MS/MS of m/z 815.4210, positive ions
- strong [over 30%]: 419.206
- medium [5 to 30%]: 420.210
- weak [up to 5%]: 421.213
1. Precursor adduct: [2M+Na]+
2. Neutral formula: C22H28N4O3
3. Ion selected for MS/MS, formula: C44H56N8NaO6+
4. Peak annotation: 419.206 C22H28N4NaO3+
5. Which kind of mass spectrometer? Bruker timsTOF Pro 2
6. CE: stepped 20/40/60 eV
7. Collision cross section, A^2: 280.9
